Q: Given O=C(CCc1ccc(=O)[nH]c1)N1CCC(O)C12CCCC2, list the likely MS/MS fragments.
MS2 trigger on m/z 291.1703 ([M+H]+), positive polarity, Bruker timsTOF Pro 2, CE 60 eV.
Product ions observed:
**+++ (> 30 %)** 108.0449, 122.0605, 124.1126, 104.0500, 80.0506, 79.0548, 77.0390
**++ (5–30 %)** 150.0552, 95.0860, 132.0448, 91.0549, 78.0345, 95.0371, 94.0656, 82.0657, 91.0419
